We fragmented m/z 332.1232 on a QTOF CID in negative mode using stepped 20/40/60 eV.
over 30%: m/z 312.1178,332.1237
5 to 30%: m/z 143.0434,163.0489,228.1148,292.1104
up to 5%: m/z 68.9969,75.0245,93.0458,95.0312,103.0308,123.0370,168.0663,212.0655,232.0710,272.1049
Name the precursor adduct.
[M-H]-
Which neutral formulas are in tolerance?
C10H24ClN3O7 (+0.6 ppm), C14H18F3N3O3 (+1.4 ppm), C9H21F2N5O4S (+6.7 ppm); 52 CHNOPSFCl formulas within 10 ppm
Formula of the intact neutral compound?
C14H18F3N3O3
Main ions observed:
312.1178 C14H16F2N3O3-; 292.1104 C14H15FN3O3-; 163.0489 C6H6F3N2-
Can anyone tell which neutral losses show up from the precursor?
FH (hydrogen fluoride) to 312.1178
Propose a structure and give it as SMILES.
Cc1nn(CC(F)(F)F)cc1C(=O)NC1CC(CCC(=O)O)C1
